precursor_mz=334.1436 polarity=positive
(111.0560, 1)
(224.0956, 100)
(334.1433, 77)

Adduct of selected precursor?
[M+H]+
Formulas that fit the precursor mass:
C16H20ClN5O (+2.1 ppm), C11H26ClFN3O3P (-6.3 ppm), C13H26ClF2NO2S (+6.7 ppm); 53 CHNOPSFCl formulas within 10 ppm
Formula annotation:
C16H20ClN5O
Precursor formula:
C16H21ClN5O+
Q: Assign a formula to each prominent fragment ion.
224.0956 C11H15ClN3+
What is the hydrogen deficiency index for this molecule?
9
Enter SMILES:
Cc1cc(O)nc(C(C)N2CCN(c3ccncc3Cl)CC2)n1
Instrument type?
Bruker timsTOF Pro 2
Which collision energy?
20 eV
CCS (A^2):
180.8
